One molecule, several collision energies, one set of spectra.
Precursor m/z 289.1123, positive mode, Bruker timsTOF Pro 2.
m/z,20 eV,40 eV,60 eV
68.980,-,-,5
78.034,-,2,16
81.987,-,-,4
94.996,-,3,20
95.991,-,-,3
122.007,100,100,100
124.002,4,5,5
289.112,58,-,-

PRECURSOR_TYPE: [M+H]+. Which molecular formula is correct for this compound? C14H16N4OS. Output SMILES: N#Cc1csc(CNc2nnc(CC3CCCC3)o2)c1.
